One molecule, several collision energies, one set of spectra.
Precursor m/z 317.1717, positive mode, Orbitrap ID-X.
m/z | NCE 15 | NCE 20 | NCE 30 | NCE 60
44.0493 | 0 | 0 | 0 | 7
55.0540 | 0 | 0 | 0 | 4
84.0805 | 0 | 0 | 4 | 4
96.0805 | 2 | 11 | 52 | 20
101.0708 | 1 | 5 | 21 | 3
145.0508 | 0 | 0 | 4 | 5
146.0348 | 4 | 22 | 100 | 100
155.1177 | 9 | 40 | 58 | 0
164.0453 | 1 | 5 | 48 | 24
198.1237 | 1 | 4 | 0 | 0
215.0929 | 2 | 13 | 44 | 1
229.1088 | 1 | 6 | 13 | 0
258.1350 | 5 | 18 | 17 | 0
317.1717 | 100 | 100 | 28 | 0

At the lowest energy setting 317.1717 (C15H21N6O2+) is the base peak; at the highest, 146.0348 (C7H4N3O+) is.
adduct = [M+H]+
formula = C15H20N6O2
smiles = CNC(=O)CN1CCC(NC(=O)c2cnn3cccnc23)CC1
